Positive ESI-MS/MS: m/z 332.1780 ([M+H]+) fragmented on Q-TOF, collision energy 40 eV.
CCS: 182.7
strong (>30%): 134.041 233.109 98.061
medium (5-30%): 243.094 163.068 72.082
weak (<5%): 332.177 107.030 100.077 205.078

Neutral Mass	331.1696
Formula	C18H22FN3O2
Smiles	c1(CN2CCCC(O)(C(=O)N3CCCC3)C2)ccc(C#N)c(F)c1
Name	2-fluoro-4-{[3-hydroxy-3-(pyrrolidine-1-carbonyl)piperidin-1-yl]methyl}benzonitrile
